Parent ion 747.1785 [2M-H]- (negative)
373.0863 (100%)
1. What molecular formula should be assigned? C18H18N2O5S
2. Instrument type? Bruker timsTOF Pro 2
3. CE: 20 eV
4. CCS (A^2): 253.0
